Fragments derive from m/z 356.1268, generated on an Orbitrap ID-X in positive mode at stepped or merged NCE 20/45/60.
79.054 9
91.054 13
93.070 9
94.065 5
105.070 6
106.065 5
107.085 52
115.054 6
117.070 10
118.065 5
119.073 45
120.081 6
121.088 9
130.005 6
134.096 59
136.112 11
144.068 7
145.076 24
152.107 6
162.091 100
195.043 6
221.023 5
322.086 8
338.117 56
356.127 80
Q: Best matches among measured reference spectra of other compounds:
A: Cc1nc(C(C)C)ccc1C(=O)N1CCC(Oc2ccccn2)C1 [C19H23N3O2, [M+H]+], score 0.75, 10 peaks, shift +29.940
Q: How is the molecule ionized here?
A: [M+H]+
Q: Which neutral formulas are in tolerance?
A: C13H23FNO7P (-0.3 ppm), C18H18ClN5O (-1.3 ppm), C15H19ClFN5O2 (-4.5 ppm); 37 CHNOPSFCl formulas within 5 ppm
Q: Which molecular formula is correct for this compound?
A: C18H18ClN5O
Q: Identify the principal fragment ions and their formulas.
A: 338.117 C18H17ClN5+, 162.091 C10H12NO+, 134.096 C9H12N+
Q: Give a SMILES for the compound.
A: Cc1nc(C(C)C)ccc1C(=O)Nc1ccn(-c2ncccc2Cl)n1
